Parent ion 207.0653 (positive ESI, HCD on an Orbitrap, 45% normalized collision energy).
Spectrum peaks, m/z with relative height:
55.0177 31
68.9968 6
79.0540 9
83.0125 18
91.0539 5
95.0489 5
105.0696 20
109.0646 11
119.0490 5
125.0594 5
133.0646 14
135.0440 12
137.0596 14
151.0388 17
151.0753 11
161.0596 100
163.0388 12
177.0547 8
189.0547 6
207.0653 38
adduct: [M+H]+
neutral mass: 206.0579
precursor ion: C11H11O4+
fragments: 161.0596 C10H9O2+, 135.0440 C8H7O2+, 133.0646 C9H9O+
formula: C11H10O4
rdbe: 7
class: Phenylpropanoids and polyketides / Isocoumarins and derivatives
groups: phenol; alcohol; benzene ring
smiles: Cc1cc(O)cc2c(=O)oc(CO)cc12
